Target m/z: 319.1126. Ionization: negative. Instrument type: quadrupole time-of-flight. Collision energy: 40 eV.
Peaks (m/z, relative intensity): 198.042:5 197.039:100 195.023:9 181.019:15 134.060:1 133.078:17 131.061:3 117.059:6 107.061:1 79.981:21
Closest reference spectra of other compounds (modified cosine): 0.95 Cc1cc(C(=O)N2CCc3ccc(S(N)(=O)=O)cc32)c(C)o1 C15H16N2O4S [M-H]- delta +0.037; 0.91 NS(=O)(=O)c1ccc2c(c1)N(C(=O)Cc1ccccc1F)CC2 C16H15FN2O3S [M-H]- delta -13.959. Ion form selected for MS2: [M-H]-. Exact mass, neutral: 320.1195. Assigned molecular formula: C16H20N2O3S. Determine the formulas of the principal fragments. 197.039 C8H9N2O2S-; 195.023 C8H7N2O2S-; 181.019 C8H7NO2S-; 117.059 C8H7N-; 79.981 H2NO2S-. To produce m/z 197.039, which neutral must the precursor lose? C8H10O. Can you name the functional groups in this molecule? amide; sulfonamide; benzene ring. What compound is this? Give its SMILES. NS(=O)(=O)c1ccc2c(c1)N(C(=O)CC1=CCCCC1)CC2.
